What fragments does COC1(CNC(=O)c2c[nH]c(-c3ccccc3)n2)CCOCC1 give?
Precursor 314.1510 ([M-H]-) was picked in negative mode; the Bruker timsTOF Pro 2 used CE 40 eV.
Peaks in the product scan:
Large (>30%) | 143.061	252.115
Medium (5-30%) | 282.125	314.150
Small (<5%) | 142.053
CCS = 188.6
